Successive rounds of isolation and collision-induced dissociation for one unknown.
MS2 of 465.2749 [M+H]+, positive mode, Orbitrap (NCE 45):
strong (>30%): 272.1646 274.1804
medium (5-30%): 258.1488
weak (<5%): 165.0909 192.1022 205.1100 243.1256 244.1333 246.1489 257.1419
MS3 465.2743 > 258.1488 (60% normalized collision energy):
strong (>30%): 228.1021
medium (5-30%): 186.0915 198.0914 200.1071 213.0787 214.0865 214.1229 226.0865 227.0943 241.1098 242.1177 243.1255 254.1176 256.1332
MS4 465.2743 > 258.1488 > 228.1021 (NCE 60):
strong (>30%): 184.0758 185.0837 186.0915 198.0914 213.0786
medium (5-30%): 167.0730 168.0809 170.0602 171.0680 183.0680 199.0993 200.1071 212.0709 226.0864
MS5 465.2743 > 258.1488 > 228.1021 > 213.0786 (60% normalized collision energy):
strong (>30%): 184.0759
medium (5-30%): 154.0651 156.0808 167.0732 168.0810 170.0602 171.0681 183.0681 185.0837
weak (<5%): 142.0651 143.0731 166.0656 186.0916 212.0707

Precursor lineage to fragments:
C28H37N2O4+ -(C12H17NO2)-> C16H20NO2+ -(C2H6)-> C14H14NO2+ -(CH3)-> C13H11NO2+
formula	C28H36N2O4
smiles	CCC1CN2CCc3cc(OC)c(OC)cc3C2CC1CC1=NCCc2cc(O)c(OC)cc21
name	Psychotrine
